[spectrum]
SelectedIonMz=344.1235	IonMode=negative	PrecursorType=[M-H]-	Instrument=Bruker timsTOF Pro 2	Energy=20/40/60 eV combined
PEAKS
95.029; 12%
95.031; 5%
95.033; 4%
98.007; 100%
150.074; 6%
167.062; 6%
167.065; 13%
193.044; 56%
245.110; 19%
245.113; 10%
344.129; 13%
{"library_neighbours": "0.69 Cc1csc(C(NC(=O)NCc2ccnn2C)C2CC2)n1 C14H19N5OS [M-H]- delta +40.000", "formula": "C18H20FN3OS", "fragments": "245.110 C14H14FN2O-, 193.044 C9H9N2OS-, 98.007 C4H4NS-", "smiles": "Cc1csc(C(NC(=O)NC2(c3cccc(F)c3)CC2)C2CC2)n1"}
